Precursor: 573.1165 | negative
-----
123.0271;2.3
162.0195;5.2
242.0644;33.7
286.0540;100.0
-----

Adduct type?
[2M-H]-
Exact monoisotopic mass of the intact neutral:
287.0616
Proposed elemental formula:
C15H13NO3S
Exercise: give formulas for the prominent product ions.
286.0540 C15H12NO3S-, 242.0644 C14H12NOS-, 162.0195 C8H4NO3-
Compound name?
3-{4H,5H,6H-cyclopenta[b]thiophene-2-amido}benzoic acid
Q: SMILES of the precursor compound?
O=C(O)c1cccc(NC(=O)c2cc3c(s2)CCC3)c1
Which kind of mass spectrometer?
Bruker timsTOF Pro 2
Collision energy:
40 eV
CCS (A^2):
229.9
